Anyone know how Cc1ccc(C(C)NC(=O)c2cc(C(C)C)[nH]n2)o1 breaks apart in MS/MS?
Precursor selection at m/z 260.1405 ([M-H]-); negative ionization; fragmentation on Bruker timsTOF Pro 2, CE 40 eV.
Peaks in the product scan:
LARGE [above 30% of base peak]: 109.0773 [C6H9N2-]. MEDIUM [5-30%]: 81.0457,83.0493 [C5H7O-],93.0461 [C5H5N2-],94.0535 [C5H6N2-]. SMALL [below 5%]: 92.0502 [C6H6N-],119.0250 [C6H3N2O-],152.0809 [C7H10N3O-],158.0717 [C9H8N3-].
Collision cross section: 173.6
